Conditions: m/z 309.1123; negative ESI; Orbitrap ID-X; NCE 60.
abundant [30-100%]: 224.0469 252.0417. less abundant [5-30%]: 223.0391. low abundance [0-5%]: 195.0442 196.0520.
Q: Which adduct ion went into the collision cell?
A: [M-H]-
Q: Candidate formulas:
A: C13H19N4O3P (+0.3 ppm), C7H18F4N6OS (-1.0 ppm), C19H18O4 (-3.0 ppm); 24 CHNOPSFCl formulas within 5 ppm
Q: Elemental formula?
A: C19H18O4
Q: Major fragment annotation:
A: 252.0417 C15H8O4-; 224.0469 C14H8O3-; 223.0391 C14H7O3-
Q: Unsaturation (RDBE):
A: 11
Q: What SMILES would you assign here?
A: CCCCOc1ccc(-c2cc3ccc(O)cc3oc2=O)cc1
